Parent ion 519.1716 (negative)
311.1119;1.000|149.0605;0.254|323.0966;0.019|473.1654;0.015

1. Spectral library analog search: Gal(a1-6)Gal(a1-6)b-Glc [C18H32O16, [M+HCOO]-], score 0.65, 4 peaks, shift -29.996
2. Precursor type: [M+HCOO]-
3. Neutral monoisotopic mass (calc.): 474.1737
4. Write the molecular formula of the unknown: C21H30O12
5. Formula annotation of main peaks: 149.0605 C9H9O2-
6. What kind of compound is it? Organic oxygen compounds > Organooxygen compounds > Carbohydrates and carbohydrate conjugates
7. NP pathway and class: Shikimates and Phenylpropanoids; Phenylpropanoids (C6-C3); Cinnamic acids and derivatives
8. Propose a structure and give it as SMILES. C=CCc1ccc(OC2OC(CO)C(O)C(O)C2O)c(OC2OC(CO)C(O)C(O)C2O)c1
9. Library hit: 3,4-Dihydroxyallylbenzene 3,4-di-O-glucoside
10. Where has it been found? Piper retrofractum, Alpinia officinarum
11. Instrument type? Orbitrap ID-X
12. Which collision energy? NCE 20%
